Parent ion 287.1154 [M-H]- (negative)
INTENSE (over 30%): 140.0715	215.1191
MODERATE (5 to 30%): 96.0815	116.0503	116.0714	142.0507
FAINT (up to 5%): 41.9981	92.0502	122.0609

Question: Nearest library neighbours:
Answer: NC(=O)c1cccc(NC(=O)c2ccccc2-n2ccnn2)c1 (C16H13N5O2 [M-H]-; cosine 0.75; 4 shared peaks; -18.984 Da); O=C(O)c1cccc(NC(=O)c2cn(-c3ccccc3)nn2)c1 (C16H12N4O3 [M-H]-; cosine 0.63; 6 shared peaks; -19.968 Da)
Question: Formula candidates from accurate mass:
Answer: C7H22ClN6O2P (-1.3 ppm), C14H16N4O3 (+1.5 ppm), C11H20ClF3N2O (+3.6 ppm), C10H20F3N2O2P (+4.3 ppm); 15 CHNOPSFCl formulas within 5 ppm
Question: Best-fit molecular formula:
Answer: C14H16N4O3
Question: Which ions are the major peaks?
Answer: 142.0507 C6H8NO3-; 116.0714 C5H10NO2-
Question: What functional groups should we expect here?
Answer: carboxylic acid; amide; benzene ring
Question: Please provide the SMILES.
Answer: C(=O)(O)C(NC(=O)c1cn(-c2ccccc2)nn1)C(C)C
Question: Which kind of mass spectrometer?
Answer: Orbitrap ID-X
Question: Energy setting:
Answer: NCE 20%
